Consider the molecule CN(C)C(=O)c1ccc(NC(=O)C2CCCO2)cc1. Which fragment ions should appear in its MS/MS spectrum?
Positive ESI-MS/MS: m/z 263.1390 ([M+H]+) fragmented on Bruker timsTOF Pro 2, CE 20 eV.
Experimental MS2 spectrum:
strong (>30%): 165.1027 [C9H13N2O+] 218.0820 [C12H12NO3+] 263.1397 [C14H19N2O3+]
medium (5-30%): 71.0493 [C4H7O+] 72.0444 [C3H6NO+] 120.0448 [C7H6NO+]
